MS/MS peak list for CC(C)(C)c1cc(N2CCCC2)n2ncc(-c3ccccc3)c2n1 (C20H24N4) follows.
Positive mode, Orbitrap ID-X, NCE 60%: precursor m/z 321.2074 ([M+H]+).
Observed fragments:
+ [below 5%]:
96.080 190.134 251.141 [C16H17N3+] 263.129 [C16H15N4+] 264.148
++ [5-30%]:
294.196 306.184 [C19H22N4+]
+++ [above 30% of base peak]:
291.160 [C18H19N4+] 305.176 [C19H21N4+] 321.207 [C20H25N4+]
